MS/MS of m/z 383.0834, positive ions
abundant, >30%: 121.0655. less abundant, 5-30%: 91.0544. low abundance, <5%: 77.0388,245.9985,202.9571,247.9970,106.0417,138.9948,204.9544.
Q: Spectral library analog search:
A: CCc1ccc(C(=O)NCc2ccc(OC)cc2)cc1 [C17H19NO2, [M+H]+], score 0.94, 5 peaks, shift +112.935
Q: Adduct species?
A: [M+H]+
Q: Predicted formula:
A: C17H19ClN2O4S
Q: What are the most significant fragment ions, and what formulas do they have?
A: 121.0655 C8H9O+; 91.0544 C7H7+; 77.0388 C6H5+
Q: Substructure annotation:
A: amide, methoxy, sulfonamide, benzene ring, aryl chloride
Q: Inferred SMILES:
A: O=C(NCc1cccc(OC)c1)c1cc(S(=O)(=O)N(C)C)ccc1Cl
Q: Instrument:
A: Bruker timsTOF Pro 2
Q: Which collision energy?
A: 40 eV
Q: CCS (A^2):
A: 191.1
